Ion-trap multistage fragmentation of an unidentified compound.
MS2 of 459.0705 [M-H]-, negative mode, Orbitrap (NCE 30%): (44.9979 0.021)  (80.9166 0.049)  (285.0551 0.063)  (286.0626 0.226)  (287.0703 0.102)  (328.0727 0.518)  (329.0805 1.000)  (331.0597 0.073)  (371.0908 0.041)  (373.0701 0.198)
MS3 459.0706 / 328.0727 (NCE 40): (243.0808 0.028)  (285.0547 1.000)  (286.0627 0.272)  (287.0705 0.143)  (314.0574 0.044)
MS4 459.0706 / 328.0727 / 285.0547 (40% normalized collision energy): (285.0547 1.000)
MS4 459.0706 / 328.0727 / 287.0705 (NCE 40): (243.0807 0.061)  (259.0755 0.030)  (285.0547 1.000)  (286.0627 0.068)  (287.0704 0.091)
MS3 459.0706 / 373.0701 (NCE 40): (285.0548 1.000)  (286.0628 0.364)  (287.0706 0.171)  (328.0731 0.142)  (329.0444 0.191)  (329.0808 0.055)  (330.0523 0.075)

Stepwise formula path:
C25H15O9-, minus C4H3O5 gives C21H12O4-, minus C2H3O gives C19H9O3-
C25H15O9-, minus C4H3O5 gives C21H12O4-, minus C2HO gives C19H11O3-
C25H15O9-, minus C3H2O3 gives C22H13O6-
Formula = C25H16O9
Smiles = CC(=O)Oc1ccc2c(c1)Oc1cc(OC(C)=O)ccc1C21OC(=O)c2ccc(C(=O)O)cc21
Name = 6-Carboxyfluorescein diacetate
